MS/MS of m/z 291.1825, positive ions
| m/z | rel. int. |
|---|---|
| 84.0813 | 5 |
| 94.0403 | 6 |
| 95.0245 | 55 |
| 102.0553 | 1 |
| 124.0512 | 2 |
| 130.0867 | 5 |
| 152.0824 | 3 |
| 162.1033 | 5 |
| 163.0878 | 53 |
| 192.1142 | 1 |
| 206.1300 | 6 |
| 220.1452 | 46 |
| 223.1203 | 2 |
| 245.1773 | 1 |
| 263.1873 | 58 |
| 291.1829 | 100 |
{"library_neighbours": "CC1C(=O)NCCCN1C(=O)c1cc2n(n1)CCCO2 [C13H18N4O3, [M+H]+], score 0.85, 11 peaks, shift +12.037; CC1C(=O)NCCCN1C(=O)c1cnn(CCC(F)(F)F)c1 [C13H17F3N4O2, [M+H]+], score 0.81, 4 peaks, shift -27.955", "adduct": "[M+H]+", "neutral_mass": "290.1743", "formula": "C15H22N4O2", "neutral_losses": "CO (carbon monoxide) to 263.1873", "rdbe": "7", "groups": "amide, lactam, pyrazole", "smiles": "CC1C(=O)NCCCN1C(=O)c1ccn(C2CCCC2)n1", "name": "4-(1-cyclopentyl-1H-pyrazole-3-carbonyl)-3-methyl-1,4-diazepan-2-one", "instrument": "Bruker timsTOF Pro 2", "collision_energy": "stepped 20/40/60 eV", "ccs": "167.4"}
